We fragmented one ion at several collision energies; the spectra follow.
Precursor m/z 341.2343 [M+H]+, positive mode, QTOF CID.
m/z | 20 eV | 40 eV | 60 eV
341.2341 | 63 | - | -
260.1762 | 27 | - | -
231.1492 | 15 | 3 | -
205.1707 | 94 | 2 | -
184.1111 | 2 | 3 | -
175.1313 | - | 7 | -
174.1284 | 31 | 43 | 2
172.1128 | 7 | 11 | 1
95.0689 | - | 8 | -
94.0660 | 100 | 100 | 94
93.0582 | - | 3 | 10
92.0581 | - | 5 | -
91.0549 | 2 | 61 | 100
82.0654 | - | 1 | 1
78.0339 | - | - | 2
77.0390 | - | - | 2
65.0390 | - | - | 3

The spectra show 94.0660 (C6H8N+) as the strongest signal at low energy, with 91.0549 (C7H7+) taking its place at high energy.
Q: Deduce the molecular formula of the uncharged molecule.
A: C20H28N4O
Q: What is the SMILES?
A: CN(C(=O)NCc1cccn1C)C1CCN(Cc2ccccc2)CC1
